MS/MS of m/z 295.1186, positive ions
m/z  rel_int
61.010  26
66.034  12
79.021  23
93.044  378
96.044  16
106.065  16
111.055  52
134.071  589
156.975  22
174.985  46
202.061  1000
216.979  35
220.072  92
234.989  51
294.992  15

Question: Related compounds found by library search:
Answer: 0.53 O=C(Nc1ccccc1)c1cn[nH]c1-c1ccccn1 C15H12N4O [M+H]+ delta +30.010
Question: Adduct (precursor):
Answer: [M+H]+
Question: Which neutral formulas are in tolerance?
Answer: C16H14N4O2 (-1.2 ppm), C15H18O6 (+3.3 ppm), C13H20F2O3S (+4.1 ppm); 18 CHNOPSFCl formulas within 5 ppm
Question: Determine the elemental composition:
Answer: C16H14N4O2
Question: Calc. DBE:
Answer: 12
Question: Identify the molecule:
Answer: DMT1 blocker 1
Question: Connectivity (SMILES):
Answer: Cc1[nH]n(-c2ccccn2)c(=O)c1C(=O)Nc1ccccc1
Question: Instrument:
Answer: Orbitrap ID-X
Question: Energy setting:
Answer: stepped or merged NCE 15/20/60
